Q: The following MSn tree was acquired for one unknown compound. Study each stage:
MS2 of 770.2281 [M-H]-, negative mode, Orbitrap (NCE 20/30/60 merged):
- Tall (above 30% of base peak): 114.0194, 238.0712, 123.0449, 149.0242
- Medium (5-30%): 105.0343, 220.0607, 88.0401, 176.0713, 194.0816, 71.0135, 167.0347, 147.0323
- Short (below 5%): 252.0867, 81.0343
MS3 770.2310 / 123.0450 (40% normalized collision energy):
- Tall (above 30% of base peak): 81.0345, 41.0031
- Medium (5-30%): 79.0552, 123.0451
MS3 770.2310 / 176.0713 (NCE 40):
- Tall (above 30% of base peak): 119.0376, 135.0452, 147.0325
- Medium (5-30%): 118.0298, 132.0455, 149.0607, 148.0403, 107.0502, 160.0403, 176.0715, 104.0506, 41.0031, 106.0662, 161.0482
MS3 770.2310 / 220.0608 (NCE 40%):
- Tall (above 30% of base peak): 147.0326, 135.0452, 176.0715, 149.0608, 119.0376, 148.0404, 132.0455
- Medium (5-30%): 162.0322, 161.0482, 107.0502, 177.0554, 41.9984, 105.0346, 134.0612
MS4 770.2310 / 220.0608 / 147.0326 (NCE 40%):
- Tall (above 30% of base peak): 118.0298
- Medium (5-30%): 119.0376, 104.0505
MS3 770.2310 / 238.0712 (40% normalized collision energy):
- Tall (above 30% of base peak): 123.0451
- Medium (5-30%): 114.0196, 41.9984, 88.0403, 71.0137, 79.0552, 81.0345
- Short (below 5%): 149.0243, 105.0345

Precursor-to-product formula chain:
C37H40NO17-, minus C30H33NO15 gives C7H7O2-
C37H40NO17-, minus C27H30O15 gives C10H10NO2-
C37H40NO17-, minus C26H30O13 gives C11H10NO4-, minus C3H5O2 gives C8H5NO2-
C37H40NO17-, minus C26H28O12 gives C11H12NO5-
Q: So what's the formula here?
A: C37H41NO17
Q: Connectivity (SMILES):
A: COc1cc(C)c(C(=O)Oc2cc(C)c(C(=O)Oc3cc(C)c(C(=O)NC(C)C(=O)O)c(O)c3)c(OC3OC(CO)C(O)C(O)C3OC(C)=O)c2)c(OC)c1
Q: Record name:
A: Amidepsine H
